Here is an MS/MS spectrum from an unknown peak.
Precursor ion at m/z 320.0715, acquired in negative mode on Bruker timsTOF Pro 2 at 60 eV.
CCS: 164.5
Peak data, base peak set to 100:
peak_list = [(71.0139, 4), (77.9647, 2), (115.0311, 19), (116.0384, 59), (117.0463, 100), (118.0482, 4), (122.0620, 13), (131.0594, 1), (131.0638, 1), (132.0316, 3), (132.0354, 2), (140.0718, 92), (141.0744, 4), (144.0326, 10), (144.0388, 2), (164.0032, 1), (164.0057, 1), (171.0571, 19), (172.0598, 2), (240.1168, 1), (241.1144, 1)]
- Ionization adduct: [M-H]-
- Neutral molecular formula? C14H15N3O4S
- Groups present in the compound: carboxylic acid, sulfonamide, pyridine, pyrrolidine
- Inferred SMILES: O=C(O)C1CC2CCC1N2S(=O)(=O)c1c[nH]c2ncccc12
